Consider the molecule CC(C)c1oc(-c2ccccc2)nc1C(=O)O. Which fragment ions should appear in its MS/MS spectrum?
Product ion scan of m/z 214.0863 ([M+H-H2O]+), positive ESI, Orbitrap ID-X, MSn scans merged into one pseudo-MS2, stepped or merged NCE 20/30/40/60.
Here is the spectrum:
strong (>30%): 116.0492 [C8H6N+] 89.0384 63.0228
medium (5-30%): 214.0856 [C13H12NO2+] 43.0541 [C3H7+]
